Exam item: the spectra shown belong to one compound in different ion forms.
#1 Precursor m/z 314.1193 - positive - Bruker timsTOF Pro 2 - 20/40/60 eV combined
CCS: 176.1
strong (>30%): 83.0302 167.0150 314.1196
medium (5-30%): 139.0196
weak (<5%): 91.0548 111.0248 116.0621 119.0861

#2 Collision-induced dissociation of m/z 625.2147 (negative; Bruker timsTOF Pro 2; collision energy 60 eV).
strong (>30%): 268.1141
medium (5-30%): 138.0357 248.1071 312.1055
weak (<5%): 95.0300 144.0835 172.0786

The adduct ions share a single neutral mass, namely 313.1120 from 314.1193 as [M+H]+; 313.1110 from 625.2147 as [2M-H]-.
Question: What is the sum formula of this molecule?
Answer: C18H16FNO3
Question: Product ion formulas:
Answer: from the [2M-H]- precursor, 268.1141 C17H15FNO-, 248.1071 C17H14NO-, 138.0357 C7H5FNO-
Question: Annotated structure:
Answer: OC(=O)c1cc(F)cc(C(=O)N2CCc3ccc(C)cc3C2)c1
